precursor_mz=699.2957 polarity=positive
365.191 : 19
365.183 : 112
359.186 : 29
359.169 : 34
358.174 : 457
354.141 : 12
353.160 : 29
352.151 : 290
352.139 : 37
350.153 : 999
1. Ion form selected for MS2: [2M+H]+
2. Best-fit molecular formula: C19H24ClNO3
3. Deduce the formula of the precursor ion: C38H49Cl2N2O6+
4. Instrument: Bruker timsTOF Pro 2
5. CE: 20 eV
6. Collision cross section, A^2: 251.3
